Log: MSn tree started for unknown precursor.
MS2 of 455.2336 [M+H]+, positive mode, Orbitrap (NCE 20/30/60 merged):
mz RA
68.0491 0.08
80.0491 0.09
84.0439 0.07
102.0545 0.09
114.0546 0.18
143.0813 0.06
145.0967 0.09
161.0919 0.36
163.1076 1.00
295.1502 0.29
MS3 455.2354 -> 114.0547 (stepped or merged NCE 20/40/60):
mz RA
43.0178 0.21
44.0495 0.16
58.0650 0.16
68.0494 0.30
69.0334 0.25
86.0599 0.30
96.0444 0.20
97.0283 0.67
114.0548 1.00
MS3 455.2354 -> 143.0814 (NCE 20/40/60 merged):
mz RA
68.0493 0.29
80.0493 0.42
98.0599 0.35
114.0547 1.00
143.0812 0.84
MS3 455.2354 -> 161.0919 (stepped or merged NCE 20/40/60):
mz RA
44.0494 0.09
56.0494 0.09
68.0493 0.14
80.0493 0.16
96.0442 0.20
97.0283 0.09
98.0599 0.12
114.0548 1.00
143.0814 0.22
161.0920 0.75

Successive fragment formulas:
C17H35N4O10+ -(C12H27N3O8)-> C5H8NO2+
C17H35N4O10+ -(C11H24N2O8)-> C6H11N2O2+
C17H35N4O10+ -(C11H22N2O7)-> C6H13N2O3+
formula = C17H34N4O10
class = Carbohydrates and carbohydrate conjugates
name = ribostamycin
smiles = NCC1OC(OC2C(N)CC(N)C(O)C2OC2OC(CO)C(O)C2O)C(N)C(O)C1O
